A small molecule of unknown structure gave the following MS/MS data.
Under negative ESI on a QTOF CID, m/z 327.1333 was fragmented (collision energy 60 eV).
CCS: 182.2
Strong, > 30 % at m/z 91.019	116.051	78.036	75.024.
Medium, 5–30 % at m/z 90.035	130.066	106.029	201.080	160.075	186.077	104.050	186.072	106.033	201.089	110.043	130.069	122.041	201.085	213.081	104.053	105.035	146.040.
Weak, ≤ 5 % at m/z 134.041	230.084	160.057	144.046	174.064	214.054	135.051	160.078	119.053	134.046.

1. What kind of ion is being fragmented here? [M-H]-
2. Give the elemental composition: C16H19F3N2O2
3. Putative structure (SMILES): O=C(NCC1CC(F)(F)C1)c1ccc(N2CCOCC2)c(F)c1
